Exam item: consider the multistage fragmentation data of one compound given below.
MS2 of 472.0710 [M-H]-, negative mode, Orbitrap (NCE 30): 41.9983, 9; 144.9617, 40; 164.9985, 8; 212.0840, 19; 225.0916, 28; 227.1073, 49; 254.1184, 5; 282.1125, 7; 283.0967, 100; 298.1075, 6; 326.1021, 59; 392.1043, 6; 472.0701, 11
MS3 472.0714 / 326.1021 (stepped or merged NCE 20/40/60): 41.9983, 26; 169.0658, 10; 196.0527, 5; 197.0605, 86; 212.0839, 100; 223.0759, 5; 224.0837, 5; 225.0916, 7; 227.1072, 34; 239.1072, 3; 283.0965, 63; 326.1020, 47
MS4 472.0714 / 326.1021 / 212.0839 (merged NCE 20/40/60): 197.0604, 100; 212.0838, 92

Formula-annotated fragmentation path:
C24H20Cl2NO5-, minus C6H4Cl2 gives C18H16NO5-, minus C4H4NO3 gives C14H12O2-
Give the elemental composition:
C24H21Cl2NO5
State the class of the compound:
Organic acids and derivatives > Carboxylic acids and derivatives > Amino acids, peptides, and analogues
Candidate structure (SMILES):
COc1cccc(OC)c1-c1ccc(CC(NC(=O)c2c(Cl)cccc2Cl)C(=O)O)cc1
